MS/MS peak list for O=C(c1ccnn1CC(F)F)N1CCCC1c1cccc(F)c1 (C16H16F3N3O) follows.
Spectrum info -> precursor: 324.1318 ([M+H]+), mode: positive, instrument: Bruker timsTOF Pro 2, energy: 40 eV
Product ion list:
109.0454   53%, 113.0516   4%, 121.0435   4% <C8H6F+>, 129.0705   11%, 134.0532   9%, 139.0309   100% <C6H4FN2O+>, 147.0610   9% <C10H8F+>, 149.0770   100%, 159.0370   58% <C6H5F2N2O+>, 164.0871   3% <C10H11FN+>, 304.1260   5% <C16H16F2N3O+>, 324.1321   9% <C16H17F3N3O+>
CCS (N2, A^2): 167.5
